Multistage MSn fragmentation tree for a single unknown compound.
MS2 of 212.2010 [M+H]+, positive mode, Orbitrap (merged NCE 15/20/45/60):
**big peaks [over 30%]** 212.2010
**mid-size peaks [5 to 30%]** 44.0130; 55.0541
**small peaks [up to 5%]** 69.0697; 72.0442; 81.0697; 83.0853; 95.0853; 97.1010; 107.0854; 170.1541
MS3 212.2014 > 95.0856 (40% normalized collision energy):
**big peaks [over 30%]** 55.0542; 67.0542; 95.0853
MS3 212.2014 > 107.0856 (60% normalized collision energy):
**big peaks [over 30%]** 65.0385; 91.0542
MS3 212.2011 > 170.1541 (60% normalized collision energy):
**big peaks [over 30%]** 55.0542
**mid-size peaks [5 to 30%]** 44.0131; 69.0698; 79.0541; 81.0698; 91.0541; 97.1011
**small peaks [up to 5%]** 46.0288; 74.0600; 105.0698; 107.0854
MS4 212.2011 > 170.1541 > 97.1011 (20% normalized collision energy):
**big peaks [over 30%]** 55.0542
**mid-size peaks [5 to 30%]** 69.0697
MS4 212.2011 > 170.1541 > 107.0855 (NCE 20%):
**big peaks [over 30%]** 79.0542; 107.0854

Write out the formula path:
C13H26NO+ -(C6H15NO)-> C7H11+
C13H26NO+ -(C5H15NO)-> C8H11+
C13H26NO+ -(C3H6)-> C10H20NO+ -(C3H7NO)-> C7H13+
C13H26NO+ -(C3H6)-> C10H20NO+ -(C2H9NO)-> C8H11+
1. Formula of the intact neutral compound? C13H25NO
2. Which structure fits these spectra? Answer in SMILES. CCNC(=O)C1CC(C)CCC1C(C)C
3. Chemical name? Ethyl menthane carboxamide
